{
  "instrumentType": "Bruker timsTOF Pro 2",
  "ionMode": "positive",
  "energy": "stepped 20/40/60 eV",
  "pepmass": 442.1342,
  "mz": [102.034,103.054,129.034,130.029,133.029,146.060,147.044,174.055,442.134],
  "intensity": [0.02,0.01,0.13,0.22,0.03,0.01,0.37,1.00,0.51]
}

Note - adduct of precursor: [M+H]+. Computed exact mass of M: 441.1259. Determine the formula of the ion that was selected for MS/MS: C24H20N5O2S+. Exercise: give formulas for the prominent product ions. 174.055 C10H8NO2+; 130.029 C8H4NO+; 129.034 C9H5O+. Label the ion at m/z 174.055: C10H8NO2+. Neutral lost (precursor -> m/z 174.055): C14H12N4S. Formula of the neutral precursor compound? C24H19N5O2S. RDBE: 18. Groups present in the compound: imide; thioether; benzene ring; pyridine. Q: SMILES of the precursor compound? Cc1ccccc1-n1c(SCCN2C(=O)c3ccccc3C2=O)nnc1-c1cccnc1.
